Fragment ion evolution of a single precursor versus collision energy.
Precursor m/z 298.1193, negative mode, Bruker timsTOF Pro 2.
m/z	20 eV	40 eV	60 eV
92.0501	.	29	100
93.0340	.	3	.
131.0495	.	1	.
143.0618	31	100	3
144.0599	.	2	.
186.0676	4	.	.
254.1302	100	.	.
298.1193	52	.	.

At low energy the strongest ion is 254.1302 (C15H16N3O-), but at high energy 92.0501 (C6H6N-) outgrows it.
ADDUCT	[M-H]-
FRAGMENTS	254.1302 C15H16N3O-; 143.0618 C9H7N2-; 92.0501 C6H6N-
FORMULA	C16H17N3O3
SMILES	n1cc(C(=O)N2CCCC(C(=O)O)C2)n(-c2ccccc2)c1
